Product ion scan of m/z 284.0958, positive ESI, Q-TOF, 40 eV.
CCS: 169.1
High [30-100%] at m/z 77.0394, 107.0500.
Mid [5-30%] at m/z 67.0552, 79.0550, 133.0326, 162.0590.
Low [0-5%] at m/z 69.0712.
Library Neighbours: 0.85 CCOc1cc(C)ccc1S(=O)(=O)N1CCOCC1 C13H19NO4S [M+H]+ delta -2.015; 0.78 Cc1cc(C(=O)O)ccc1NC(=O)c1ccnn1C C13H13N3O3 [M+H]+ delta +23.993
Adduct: [M+H]+
Formula: C13H17NO4S
Fragments: 107.0500 C7H7O+; 79.0550 C6H7+; 77.0394 C6H5+
Diagnostic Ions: 77.0394 = phenyl
Groups: amide; sulfone; benzene ring
Smiles: O=C(COc1ccccc1)NC1CCS(=O)(=O)CC1
